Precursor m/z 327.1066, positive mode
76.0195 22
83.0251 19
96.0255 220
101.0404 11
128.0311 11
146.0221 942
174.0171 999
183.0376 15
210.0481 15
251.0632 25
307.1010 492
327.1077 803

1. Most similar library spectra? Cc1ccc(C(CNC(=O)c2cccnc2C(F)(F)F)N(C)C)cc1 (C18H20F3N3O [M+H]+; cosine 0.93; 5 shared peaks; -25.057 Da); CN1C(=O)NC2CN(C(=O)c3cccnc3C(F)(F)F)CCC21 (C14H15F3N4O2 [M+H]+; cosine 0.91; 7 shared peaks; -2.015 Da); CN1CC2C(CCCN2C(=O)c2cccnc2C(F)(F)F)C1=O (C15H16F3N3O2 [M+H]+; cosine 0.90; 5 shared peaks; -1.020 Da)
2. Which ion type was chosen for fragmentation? [M+H]+
3. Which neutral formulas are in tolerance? C14H13F3N4O2 (+0.8 ppm), C15H22Cl2F2O (-6.9 ppm), C14H19ClN4OS (+7.7 ppm); 70 CHNOPSFCl formulas within 10 ppm
4. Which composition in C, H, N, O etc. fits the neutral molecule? C14H13F3N4O2
5. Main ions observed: 307.1010 C14H13F2N4O2+, 174.0171 C7H3F3NO+, 146.0221 C6H3F3N+
6. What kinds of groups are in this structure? amide; pyridine; pyrrolidine; trifluoromethyl
7. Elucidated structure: Cc1noc(C2CCN(C(=O)c3cccnc3C(F)(F)F)C2)n1
8. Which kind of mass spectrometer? Bruker timsTOF Pro 2
9. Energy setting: stepped 20/40/60 eV
10. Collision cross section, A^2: 160.8
